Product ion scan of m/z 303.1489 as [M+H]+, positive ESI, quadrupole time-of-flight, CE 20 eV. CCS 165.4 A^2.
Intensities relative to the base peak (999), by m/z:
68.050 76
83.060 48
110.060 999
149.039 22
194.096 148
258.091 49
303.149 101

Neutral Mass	302.1413
Precursor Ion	C12H23N4O3S+
Formula	C12H22N4O3S
Rdbe	4
Smiles	Cc1noc(C)c1CN1CCN(S(=O)(=O)N(C)C)CC1
